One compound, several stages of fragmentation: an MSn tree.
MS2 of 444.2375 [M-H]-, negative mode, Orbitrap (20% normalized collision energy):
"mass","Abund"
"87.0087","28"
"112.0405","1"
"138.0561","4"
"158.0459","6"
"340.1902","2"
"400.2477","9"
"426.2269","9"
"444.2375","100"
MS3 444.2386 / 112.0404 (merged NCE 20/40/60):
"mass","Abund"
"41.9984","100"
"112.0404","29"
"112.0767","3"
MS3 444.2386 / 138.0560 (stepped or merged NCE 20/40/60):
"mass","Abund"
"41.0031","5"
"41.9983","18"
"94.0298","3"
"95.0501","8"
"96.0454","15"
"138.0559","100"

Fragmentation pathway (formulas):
C25H34NO6-, minus C20H28O4 gives C5H6NO2-
C25H34NO6-, minus C18H26O4 gives C7H8NO2-
1. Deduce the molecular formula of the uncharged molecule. C25H35NO6
2. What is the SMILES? CC=C(C)C1C=CC2CC(C)CC(C)C2C1C(O)=C1C(=O)NC(CC(C)(O)C(=O)O)C1=O
3. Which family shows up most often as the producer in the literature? Chaetomiaceae
